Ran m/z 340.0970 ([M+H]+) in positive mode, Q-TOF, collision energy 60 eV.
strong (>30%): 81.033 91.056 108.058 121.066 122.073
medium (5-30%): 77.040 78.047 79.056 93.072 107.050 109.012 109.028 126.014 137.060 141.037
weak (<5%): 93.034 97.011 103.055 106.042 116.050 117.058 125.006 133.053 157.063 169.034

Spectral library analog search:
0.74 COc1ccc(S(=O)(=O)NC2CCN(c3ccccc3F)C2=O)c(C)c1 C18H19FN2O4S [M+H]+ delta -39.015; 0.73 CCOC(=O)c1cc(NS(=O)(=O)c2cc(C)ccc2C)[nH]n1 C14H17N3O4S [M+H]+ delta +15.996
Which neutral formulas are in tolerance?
C14H17N3O5S (+2.5 ppm), C14H20ClF2NO2S (+7.6 ppm), C13H20F2NO3PS (+8.2 ppm), C12H16F3N3O3S (+9.7 ppm); 84 CHNOPSFCl formulas within 10 ppm
What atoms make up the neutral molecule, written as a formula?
C14H17N3O5S
Which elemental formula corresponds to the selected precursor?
C14H18N3O5S+
Label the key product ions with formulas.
121.066 C8H9O+, 109.012 C6H5S+, 91.056 C7H7+, 78.047 C6H6+, 77.040 C6H5+
What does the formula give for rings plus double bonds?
8
Which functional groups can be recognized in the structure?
ester, methoxy, sulfonamide, benzene ring, pyrazole
Predicted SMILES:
CCOC(=O)c1cc(NS(=O)(=O)c2ccc(OC)cc2C)[nH]n1
